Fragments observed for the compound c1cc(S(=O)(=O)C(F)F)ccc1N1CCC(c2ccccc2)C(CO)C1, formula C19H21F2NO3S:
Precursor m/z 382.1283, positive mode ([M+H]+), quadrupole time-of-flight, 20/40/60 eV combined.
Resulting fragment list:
91.054 65 C7H7+
103.042 25 C7H5N+
105.057 56 C7H7N+
115.055 25 C9H7+
117.070 65 C9H9+
118.067 34
119.073 538 C8H9N+
130.071 34
131.073 25 C9H9N+
144.081 86 C10H10N+
145.089 210
184.043 37 C8H10NO2S+
220.023 28
234.040 583 C9H10F2NO2S+
236.037 30 C11H10NO3S+
249.152 86
260.056 173 C11H12F2NO2S+
267.162 100 C18H21NO+
364.118 68 C19H20F2NO2S+
382.129 999 C19H22F2NO3S+
CCS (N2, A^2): 192.2
